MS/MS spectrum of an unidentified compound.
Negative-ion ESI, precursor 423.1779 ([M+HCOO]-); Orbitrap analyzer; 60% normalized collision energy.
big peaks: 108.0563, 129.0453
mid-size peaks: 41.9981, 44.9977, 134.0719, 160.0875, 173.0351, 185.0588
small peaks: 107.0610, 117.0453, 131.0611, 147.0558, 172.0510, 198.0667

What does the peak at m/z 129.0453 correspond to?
C8H5N2-
Neutral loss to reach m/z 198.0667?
C10H15N3O3
Molecular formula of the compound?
C20H22N6O2
Rings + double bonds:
13
Which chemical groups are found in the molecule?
amide; methoxy; pyridine; pyrrolidine; pyrimidine
Write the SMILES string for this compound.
COC1CC(CNC(=O)c2cnc3cnccc3c2)N(c2cc(C)ncn2)C1
Proposed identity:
N-{[(2S,4S)-4-methoxy-1-(6-methylpyrimidin-4-yl)pyrrolidin-2-yl]methyl}-1,7-naphthyridine-3-carboxamide
